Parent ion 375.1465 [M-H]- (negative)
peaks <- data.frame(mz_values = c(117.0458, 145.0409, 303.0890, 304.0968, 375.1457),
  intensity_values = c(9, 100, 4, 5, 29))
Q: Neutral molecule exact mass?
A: 376.1535
Q: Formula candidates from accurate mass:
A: C20H28Cl2F2 (+0.4 ppm), C21H20N4O3 (+0.6 ppm), C10H25FN6O6S (-0.7 ppm), C17H28O7S (-4.8 ppm), C13H27ClF2N4O2S (+7.0 ppm); 100 CHNOPSFCl formulas within 10 ppm
Q: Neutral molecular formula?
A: C21H20N4O3
Q: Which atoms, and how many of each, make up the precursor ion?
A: C21H19N4O3-
Q: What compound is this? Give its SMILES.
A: CCCN1C(=O)CCc2cc(NC(=O)c3n[nH]c4ccccc4c3=O)ccc21
Q: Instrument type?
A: Bruker timsTOF Pro 2
Q: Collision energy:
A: 40 eV
Q: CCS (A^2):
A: 199.6
